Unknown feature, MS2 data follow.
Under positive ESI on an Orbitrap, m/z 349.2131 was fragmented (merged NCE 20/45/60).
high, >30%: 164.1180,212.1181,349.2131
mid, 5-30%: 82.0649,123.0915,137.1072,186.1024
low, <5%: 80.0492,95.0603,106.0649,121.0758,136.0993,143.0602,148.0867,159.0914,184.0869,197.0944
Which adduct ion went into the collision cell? [M+H]+. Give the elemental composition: C20H24N6. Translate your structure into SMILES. Cc1nc(C)c(C)c(N2CCN(c3nc4ccccc4nc3C)CC2)n1. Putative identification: 2-methyl-3-[4-(2,5,6-trimethylpyrimidin-4-yl)piperazin-1-yl]quinoxaline.
